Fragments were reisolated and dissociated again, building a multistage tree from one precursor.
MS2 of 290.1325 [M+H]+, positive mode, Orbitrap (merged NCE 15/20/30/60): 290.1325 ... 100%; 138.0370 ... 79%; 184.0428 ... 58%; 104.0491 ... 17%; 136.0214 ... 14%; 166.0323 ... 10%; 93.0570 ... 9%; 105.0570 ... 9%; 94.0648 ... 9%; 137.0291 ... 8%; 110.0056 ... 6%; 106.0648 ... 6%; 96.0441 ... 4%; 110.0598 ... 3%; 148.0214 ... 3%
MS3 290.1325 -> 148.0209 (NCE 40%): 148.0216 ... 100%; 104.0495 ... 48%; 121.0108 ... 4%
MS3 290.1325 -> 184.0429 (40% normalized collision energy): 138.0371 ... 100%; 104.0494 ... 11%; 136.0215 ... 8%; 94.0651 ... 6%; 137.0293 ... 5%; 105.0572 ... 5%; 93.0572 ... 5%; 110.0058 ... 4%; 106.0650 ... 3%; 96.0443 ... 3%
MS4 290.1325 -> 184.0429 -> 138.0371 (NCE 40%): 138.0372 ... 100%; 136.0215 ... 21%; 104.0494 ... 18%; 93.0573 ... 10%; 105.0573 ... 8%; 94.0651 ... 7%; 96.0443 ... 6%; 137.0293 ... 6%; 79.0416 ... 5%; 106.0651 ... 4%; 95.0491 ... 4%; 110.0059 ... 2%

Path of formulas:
C15H20N3OS+ -(C7H14N2O)-> C8H6NS+
{"formula": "C15H19N3OS", "smiles": "CCSc1cccnc1C(=O)N1CCC(C)(C#N)CC1"}
